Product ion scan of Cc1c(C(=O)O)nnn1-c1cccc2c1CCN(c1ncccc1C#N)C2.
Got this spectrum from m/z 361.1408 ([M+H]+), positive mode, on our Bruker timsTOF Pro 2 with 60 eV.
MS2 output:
# mz  norm. int.  ion
156.0808  23
155.0722  22
154.0655  40
144.0809  100
143.0733  76
129.0686  19
128.0605  35
115.0545  21  C9H7+
